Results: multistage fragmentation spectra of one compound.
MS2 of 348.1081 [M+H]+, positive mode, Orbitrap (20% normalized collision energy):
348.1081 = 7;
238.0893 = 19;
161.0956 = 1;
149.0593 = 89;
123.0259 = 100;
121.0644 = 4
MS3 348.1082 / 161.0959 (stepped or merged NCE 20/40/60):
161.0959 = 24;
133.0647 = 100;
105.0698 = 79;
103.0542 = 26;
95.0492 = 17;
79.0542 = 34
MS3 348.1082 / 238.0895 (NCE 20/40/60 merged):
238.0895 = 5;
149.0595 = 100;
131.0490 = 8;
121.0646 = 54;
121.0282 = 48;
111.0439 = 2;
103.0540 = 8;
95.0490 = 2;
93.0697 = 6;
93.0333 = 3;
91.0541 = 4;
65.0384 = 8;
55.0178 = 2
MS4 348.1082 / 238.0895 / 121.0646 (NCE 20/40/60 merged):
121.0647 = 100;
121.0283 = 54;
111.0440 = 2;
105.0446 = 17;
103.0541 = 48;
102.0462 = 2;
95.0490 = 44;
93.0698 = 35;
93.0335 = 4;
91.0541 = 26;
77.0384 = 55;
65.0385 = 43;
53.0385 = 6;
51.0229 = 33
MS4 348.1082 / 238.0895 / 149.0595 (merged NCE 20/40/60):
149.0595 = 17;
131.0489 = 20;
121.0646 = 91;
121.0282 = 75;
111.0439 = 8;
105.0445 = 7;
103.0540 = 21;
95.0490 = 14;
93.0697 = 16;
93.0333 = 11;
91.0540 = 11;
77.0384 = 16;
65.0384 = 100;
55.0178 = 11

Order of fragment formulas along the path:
C18H22NO2S2+, minus C6H6S gives C12H16NO2S+, minus C4H7NOS gives C8H9O+
C18H22NO2S2+, minus C6H6S gives C12H16NO2S+, minus C3H7NS gives C9H9O2+
FORMULA: C18H21NO2S2
SMILES: CCOc1ccccc1C(=O)N1CCSC(c2cccs2)CC1
